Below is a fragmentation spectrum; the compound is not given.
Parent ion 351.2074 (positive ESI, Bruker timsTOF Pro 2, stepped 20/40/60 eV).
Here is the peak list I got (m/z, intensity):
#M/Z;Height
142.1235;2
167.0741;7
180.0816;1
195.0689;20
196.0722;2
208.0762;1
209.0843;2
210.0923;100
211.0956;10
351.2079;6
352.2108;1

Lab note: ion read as [M+H]+, so M = 351.2074 - 1.0073 = 350.2001 Da.
Against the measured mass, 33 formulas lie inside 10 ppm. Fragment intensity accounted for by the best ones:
C13H28FN6O2P +1.7 ppm, 74%
C22H26N2O2 +2.0 ppm, 91%
C17H27ClN6 +4.4 ppm, 83%
C15H31FN4S2 +7.7 ppm, 83%
C18H22N8 +9.7 ppm, 75%
In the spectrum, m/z 142.1235 is attributed to C8H16NO+ from C22H26N2O2, which C17H27ClN6 cannot reproduce.
The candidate C22H26N2O2 wins on explained fragment intensity; error +2.0 ppm, RDBE 11.
Can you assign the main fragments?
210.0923 C14H12NO+, loss of C8H15NO
195.0689 C13H9NO+, loss of C9H18NO
167.0741 C12H9N+, loss of C10H18NO2
Proposed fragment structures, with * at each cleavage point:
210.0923 *C(=O)c1ccccc1Nc1ccc(C)cc1
195.0689 *C(=O)c1ccccc1Nc1ccc(*)cc1
167.0741 *c1ccc(Nc2ccccc2*)cc1
The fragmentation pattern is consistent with Cc1ccc(Nc2ccccc2C(=O)N2CCC3(CCCOC3)C2)cc1, formula C22H26N2O2.
Stereochemistry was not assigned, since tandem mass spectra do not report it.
